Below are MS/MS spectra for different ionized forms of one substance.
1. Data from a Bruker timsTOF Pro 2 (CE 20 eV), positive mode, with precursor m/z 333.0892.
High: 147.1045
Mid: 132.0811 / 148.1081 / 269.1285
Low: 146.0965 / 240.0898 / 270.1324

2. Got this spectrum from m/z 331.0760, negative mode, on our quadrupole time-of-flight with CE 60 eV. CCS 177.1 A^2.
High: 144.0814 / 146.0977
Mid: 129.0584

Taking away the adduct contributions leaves 332.0819 from 333.0892 as [M+H]+; 332.0833 from 331.0760 as [M-H]-.
Q: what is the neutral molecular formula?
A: C16H16N2O4S
Q: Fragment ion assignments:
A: from the [M+H]+ precursor, 147.1045 C10H13N+; 132.0811 C9H10N+
Q: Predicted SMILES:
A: CCc1ccc2c(c1)CCN2S(=O)(=O)c1cc(C(=O)O)ccn1
